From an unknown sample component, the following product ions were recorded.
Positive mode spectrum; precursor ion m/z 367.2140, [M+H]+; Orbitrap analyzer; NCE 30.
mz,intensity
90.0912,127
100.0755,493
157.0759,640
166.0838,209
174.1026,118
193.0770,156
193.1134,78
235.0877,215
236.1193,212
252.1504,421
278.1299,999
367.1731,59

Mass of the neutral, [M+H]+ basis: 367.2140 - 1.0073 = 366.2067 Da
Even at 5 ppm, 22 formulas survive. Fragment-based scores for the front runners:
C18H27FN4O3 0.0 ppm, 94%
C19H31N2O3P -1.4 ppm, 91%
C21H26N4O2 +3.1 ppm, 88%
C13H30N6O4S +4.9 ppm, 74%
The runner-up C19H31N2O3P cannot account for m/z 174.1026, which C18H27FN4O3 explains as C10H12N3+.
Fragments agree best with C18H27FN4O3, which has 7 rings plus double bonds and a 0.0 ppm error.
Interpretation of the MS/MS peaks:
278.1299 C14H17FN3O2+, loss of C4H11NO
252.1504 C13H19FN3O+, loss of C5H9NO2
236.1193 C12H15FN3O+, loss of C6H13NO2
235.0877 C12H12FN2O2+, loss of C6H16N2O
193.0770 C10H10FN2O+, loss of C8H18N2O2
157.0759 C10H9N2+, loss of C8H19FN2O3
100.0755 C5H10NO+, loss of C13H18FN3O2
Portions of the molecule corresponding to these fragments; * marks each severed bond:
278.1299 *C(=O)Nc1cc(F)ccc1N1CCCN(C(C)=O)CC1
252.1504 *Nc1cc(F)ccc1N1CCCN(C(C)=O)CC1
193.0770 *c1ccc(F)cc1NC(=O)NC(*)(C)C
Verdict: CC(=O)N1CCCN(c2ccc(F)cc2NC(=O)NC(C)(C)CO)CC1 (formula C18H27FN4O3).
